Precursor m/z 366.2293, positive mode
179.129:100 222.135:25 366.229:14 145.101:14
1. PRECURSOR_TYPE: [M+H]+
2. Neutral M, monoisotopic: 365.2216
3. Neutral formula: C21H27N5O
4. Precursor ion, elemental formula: C21H28N5O+
5. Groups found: urea; benzene ring; piperazine
6. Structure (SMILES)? C=CCCC(NC(=O)N1CCN(c2nccnc2C)CC1)c1ccccc1
7. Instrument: Orbitrap ID-X
8. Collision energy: 15% (normalized)
